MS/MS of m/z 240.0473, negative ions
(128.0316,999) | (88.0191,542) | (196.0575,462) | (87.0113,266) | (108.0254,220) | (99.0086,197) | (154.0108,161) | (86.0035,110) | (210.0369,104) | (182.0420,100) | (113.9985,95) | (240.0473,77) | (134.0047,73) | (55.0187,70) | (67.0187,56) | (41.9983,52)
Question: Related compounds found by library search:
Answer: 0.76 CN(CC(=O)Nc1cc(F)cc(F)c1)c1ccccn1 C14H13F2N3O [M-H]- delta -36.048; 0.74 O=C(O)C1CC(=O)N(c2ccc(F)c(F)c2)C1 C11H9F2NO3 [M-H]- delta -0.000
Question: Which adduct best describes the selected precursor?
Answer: [M-H]-
Question: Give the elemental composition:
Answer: C11H9F2NO3
Question: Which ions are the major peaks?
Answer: 196.0575 C10H8F2NO-, 154.0108 C7H2F2NO-, 128.0316 C6H4F2N-, 108.0254 C6H3FN-, 99.0086 C4H3O3-, 88.0191 C6H2N-, 87.0113 C6HN-, 86.0035 C6N-
Question: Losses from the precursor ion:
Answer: CO2 (carbon dioxide) to 196.0575
Question: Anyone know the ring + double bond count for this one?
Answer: 7
Question: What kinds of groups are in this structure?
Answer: carboxylic acid; lactam; benzene ring; aryl fluoride
Question: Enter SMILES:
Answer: O=C(O)C1CC(=O)N(c2cc(F)cc(F)c2)C1
Question: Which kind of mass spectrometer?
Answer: Orbitrap ID-X, MSn scans merged into one pseudo-MS2
Question: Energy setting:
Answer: NCE 20/30/40/60 merged
